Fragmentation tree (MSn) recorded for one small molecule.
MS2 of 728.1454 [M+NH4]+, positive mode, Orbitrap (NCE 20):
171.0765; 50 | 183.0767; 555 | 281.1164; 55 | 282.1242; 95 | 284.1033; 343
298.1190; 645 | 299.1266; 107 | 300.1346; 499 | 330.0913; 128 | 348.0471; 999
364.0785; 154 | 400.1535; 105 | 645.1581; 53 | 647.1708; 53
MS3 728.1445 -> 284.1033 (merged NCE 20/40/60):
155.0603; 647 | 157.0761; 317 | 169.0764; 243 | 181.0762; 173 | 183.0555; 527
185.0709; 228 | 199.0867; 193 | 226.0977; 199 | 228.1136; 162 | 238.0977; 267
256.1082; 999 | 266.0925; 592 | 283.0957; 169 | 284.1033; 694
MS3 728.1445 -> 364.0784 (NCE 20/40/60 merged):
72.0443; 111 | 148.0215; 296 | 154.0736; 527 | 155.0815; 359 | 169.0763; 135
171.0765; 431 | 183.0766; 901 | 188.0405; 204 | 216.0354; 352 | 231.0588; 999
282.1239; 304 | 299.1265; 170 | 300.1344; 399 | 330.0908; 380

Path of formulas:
C31H34N7O6S4+ -(C15H16N4O3S2)-> C16H18N3O3S2+
{"formula": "C31H30N6O6S4", "class": "Pyrroloindoles", "smiles": "CN1C(=O)C2(Cc3cn(C45CC67SSC(CO)(C(=O)N6C4Nc4ccccc45)N(C)C7=O)c4ccccc34)SSC1(CO)C(=O)N2C", "name": "Chetomin"}
